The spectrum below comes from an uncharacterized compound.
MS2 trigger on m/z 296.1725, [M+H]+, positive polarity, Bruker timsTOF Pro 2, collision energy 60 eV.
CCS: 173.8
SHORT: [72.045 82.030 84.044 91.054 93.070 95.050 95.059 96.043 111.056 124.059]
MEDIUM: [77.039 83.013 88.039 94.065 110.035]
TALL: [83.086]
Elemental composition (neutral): C13H21N5O3
Inferred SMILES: Cc1c(C(=O)NCC(O)C(N)=O)nnn1CC1CCCC1
